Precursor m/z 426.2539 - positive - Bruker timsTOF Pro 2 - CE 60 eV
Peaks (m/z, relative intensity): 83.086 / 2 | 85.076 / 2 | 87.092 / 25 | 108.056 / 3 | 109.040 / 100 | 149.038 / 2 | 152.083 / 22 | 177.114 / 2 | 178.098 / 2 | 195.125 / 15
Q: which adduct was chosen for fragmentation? [M+H]+. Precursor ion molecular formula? C20H36N5O3S+. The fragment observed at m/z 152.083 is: C7H10N3O+. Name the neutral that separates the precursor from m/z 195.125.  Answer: C11H21NO2S. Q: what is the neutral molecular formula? C20H35N5O3S. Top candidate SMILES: Cc1cc(C(=O)N2CCN(S(=O)(=O)N(C)C3CCCCC3)CC2)nn1C(C)(C)C.
